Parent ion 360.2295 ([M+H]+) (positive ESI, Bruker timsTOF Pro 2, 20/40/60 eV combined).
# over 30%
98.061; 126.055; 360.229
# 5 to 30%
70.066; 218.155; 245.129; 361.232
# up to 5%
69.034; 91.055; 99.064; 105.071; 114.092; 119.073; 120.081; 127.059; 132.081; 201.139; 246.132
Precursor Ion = C20H30N3O3+
Formula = C20H29N3O3
Rdbe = 8
Smiles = CC1CN(Cc2ccc(CNC(=O)CN3CCCC3=O)cc2)CC(C)O1
